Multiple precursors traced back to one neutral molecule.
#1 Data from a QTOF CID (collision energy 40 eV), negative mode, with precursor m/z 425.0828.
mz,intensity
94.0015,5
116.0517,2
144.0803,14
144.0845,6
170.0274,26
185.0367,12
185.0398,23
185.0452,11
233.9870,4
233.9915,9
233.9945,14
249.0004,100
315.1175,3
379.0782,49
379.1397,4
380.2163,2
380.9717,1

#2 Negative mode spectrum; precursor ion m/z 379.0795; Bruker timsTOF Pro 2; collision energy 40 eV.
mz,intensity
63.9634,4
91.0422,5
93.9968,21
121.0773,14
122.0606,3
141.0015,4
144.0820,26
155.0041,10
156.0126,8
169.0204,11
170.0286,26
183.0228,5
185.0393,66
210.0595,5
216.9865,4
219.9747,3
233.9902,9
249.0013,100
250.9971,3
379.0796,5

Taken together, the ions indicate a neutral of 380.0846 from 425.0828 as [M+HCOO]-; 380.0868 from 379.0795 as [M-H]-.
Question: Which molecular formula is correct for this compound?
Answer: C17H20N2O4S2
Question: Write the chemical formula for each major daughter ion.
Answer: from the [M-H]- precursor, 170.0286 C7H8NO2S-, 169.0204 C7H7NO2S-, 155.0041 C6H5NO2S-, 144.0820 C10H10N-, 93.9968 CH4NO2S-
Question: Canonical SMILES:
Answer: N(C)S(=O)(=O)c1cccc(S(=O)(=O)NC2CCc3cc(C)ccc32)c1
